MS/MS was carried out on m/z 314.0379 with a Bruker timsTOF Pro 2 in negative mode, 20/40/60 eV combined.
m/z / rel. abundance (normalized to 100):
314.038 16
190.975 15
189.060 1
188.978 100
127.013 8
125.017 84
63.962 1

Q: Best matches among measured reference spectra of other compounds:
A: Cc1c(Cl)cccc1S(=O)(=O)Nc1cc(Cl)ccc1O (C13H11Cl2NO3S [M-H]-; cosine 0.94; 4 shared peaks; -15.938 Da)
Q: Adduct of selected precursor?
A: [M-H]-
Q: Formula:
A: C12H14ClN3O3S
Q: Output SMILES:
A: CCCn1c(O)nnc1S(=O)(=O)Cc1cccc(Cl)c1
